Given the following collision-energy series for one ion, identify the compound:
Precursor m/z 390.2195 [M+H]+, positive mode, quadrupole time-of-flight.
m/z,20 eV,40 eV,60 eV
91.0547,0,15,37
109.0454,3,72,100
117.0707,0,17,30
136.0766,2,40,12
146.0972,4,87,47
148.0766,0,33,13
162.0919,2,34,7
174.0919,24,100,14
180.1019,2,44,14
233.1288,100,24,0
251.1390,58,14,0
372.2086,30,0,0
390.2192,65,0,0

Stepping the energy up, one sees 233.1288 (C13H17N2O2+) lose its lead to 109.0454 (C7H6F+).
fragments: 372.2086 C21H27FN3O2+, 251.1390 C13H19N2O3+, 233.1288 C13H17N2O2+, 180.1019 C10H14NO2+, 109.0454 C7H6F+, 91.0547 C7H7+
formula: C21H28FN3O3
smiles: CC(=O)NCC12CC(C(=O)N(C)Cc3cccc(F)c3)(C1)C1(CCNCC1)O2
